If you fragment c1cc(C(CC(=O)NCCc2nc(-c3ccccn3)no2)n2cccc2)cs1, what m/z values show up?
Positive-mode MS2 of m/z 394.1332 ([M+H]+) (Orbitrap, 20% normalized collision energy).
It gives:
174.066 999 C9H8N3O+
327.091 898 C16H15N4O2S+
137.006 822 C7H5OS+
191.093 344 C9H11N4O+
162.037 131 C9H8NS+
217.072 83 C10H9N4O2+
362.080 78
394.134 52 C20H20N5O2S+
309.081 43 C16H13N4OS+
154.032 35 C7H8NOS+
